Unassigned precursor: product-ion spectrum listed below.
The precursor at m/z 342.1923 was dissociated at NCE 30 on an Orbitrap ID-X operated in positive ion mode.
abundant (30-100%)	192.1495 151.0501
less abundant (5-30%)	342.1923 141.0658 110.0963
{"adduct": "[M+H]+", "formula": "C18H23N5O2", "rdbe": "10", "groups": "amide; piperidine; pyrrolidine; pyrazole; pyrimidine", "smiles": "Cc1cnn(C2CC3CCC(C2)N3C(=O)Cn2cnc(C)cc2=O)c1"}
